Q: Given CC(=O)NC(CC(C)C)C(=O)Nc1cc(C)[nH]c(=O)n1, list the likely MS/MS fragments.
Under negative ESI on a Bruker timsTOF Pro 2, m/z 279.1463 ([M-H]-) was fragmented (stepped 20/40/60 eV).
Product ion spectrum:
124.051 100
279.147 30
81.047 13
154.088 6
237.136 4
Ion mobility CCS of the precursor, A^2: 172.0
